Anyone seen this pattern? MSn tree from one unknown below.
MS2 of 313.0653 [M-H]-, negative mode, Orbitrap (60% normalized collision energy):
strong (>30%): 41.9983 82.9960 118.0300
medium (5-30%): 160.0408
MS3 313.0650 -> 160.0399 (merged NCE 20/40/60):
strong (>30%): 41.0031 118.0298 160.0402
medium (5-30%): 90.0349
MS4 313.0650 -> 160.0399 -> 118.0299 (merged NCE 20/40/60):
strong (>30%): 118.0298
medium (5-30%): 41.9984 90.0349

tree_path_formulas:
C16H13N2O3S- -(C7H7NOS)-> C9H6NO2- -(C2H2O)-> C7H4NO-
Q: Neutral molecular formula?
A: C16H14N2O3S
Q: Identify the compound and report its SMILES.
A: O=C(NCCNc1cc(=O)oc2ccccc12)c1cccs1
